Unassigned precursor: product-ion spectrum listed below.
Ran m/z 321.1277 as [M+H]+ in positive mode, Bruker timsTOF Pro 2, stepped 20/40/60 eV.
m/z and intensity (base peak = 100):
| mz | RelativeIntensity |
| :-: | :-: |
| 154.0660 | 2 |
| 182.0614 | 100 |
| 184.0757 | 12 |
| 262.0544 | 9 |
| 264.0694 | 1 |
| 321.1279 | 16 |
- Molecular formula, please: C16H20N2O3S
- Can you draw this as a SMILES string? c1ccnc(Oc2cccc(S(C)(=O)=O)c2)c1CNC(C)C
